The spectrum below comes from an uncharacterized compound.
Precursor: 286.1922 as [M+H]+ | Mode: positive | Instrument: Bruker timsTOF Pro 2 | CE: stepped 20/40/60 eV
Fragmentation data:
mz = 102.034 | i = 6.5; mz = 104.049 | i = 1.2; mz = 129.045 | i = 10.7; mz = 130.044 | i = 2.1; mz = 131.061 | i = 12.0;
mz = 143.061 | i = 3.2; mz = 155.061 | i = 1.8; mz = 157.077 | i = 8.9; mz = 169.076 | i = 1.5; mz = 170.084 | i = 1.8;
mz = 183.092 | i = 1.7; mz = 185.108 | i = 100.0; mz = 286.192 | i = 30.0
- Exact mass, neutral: 285.1841
- Precursor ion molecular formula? C17H24N3O+
- What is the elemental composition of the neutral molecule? C17H23N3O
- Which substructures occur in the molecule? tertiary amine; aniline nitrogen; nitrile; benzene ring; piperidine; morpholine
- Structure, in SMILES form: c1(C#N)ccc(N2CCC(N3CCOC(C)C3)CC2)cc1
- Name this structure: 4-[4-(2-methylmorpholin-4-yl)piperidin-1-yl]benzonitrile
